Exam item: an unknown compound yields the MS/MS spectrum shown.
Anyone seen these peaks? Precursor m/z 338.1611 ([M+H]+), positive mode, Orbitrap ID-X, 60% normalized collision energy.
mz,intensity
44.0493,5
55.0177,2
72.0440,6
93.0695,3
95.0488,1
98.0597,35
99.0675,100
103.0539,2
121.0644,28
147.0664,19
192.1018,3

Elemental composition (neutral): C18H19N5O2. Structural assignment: CC(Oc1ccccc1)C(=O)NCCn1ccnc1-c1cnccn1.
